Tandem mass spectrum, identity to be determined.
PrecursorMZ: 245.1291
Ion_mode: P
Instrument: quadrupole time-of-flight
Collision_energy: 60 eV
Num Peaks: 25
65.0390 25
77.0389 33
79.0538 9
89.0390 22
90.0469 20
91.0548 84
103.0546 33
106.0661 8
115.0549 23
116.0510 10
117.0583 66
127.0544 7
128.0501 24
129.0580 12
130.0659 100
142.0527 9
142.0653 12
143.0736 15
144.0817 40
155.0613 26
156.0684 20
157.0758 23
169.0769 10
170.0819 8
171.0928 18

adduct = [M+H]+
neutral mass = 244.1212
precursor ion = C14H17N2O2+
formula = C14H16N2O2
rdbe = 8
smiles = CCCc1c(C(=O)O)cnn1-c1ccccc1C
